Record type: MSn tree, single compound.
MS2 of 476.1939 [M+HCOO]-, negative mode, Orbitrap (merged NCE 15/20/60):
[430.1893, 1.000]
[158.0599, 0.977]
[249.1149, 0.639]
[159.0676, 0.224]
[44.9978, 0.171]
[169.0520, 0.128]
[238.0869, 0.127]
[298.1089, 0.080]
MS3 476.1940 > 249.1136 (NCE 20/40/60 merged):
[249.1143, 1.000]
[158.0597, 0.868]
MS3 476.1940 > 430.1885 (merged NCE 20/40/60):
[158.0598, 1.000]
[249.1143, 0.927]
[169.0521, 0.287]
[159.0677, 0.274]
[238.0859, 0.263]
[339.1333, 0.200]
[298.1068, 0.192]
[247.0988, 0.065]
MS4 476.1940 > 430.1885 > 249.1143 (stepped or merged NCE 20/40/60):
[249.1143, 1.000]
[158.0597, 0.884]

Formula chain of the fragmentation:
C25H26N5O5- -(CH2O2)-> C24H24N5O3-
Neutral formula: C24H25N5O3
Molecule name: 2-{4-BENZYL-5-METHYL-7-OXO-2-PHENYL-4H,7H-[1,2,4]TRIAZOLO[1,5-A]PYRIMIDIN-6-YL}-N-(2-METHOXYETHYL)ACETAMIDE
Please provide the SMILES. COCCNC(=O)Cc1c(C)n(Cc2ccccc2)c2nc(-c3ccccc3)nn2c1=O
